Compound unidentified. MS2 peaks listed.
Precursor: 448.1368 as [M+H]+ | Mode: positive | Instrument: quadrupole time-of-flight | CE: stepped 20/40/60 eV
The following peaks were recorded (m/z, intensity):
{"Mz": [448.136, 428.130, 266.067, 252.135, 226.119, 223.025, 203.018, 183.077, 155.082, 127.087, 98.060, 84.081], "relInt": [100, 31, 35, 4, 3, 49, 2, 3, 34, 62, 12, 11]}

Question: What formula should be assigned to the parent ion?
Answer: C18H22ClF3N5O3+
Question: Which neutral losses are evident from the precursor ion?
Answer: FH (hydrogen fluoride) to 428.130
Question: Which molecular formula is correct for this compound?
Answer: C18H21ClF3N5O3
Question: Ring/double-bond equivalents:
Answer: 9
Question: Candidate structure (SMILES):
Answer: CCC1(C)NC(=O)N(CC(=O)N2CCN(c3ncc(C(F)(F)F)cc3Cl)CC2)C1=O
